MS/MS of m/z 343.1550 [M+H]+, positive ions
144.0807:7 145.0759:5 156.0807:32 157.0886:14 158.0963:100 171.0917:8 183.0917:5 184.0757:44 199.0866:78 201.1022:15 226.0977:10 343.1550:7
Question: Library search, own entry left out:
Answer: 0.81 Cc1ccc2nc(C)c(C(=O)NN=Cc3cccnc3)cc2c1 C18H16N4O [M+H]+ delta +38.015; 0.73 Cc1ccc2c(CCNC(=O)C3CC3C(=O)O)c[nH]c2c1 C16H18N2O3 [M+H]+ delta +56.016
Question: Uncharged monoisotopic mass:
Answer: 342.1481
Question: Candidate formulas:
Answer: C21H18N4O (-1.0 ppm), C14H15FN10 (+3.5 ppm), C14H24F2O7 (-3.8 ppm); 28 CHNOPSFCl formulas within 5 ppm
Question: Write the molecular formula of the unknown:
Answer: C21H18N4O
Question: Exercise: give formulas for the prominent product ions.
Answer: 201.1022 C12H13N2O+, 199.0866 C12H11N2O+, 184.0757 C12H10NO+, 158.0963 C11H12N+, 156.0807 C11H10N+
Question: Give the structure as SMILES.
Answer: Cc1ccc2nc(C)c(C(=O)NN=Cc3c[nH]c4ccccc34)cc2c1
Question: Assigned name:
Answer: N'-(1H-indol-3-ylmethylene)-2,6-dimethyl-3-quinolinecarbohydrazide
Question: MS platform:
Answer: Orbitrap ID-X
Question: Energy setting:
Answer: 45% (normalized)
